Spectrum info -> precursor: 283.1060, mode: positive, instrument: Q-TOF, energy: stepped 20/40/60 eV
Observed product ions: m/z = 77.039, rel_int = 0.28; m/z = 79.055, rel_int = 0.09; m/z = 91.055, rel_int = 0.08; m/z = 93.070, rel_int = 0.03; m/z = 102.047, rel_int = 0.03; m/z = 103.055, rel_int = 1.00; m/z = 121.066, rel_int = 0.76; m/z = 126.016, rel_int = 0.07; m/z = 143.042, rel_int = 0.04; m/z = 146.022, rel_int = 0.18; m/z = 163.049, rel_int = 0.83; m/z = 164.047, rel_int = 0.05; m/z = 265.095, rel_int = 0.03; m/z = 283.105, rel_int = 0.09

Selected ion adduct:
[M+H]+
What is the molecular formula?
C14H13F3N2O
Which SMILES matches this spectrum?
C(CO)(Nc1ccc(C(F)(F)F)cn1)c1ccccc1
Name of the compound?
(2S)-2-phenyl-2-{[5-(trifluoromethyl)pyridin-2-yl]amino}ethan-1-ol
